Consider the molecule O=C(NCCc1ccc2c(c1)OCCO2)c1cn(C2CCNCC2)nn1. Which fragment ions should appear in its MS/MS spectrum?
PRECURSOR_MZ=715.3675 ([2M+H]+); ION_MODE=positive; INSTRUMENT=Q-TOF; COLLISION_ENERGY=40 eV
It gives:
strong (>30%): 84.0806 [C5H10N+]
medium (5-30%): 247.1075 229.0859 180.1014 [C10H14NO2+] 163.0764 [C10H11O2+] 151.0836 134.0612 [C8H8NO+] 82.0653 [C5H8N+]
weak (<5%): 270.1039 180.1067
Collision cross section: 259.4
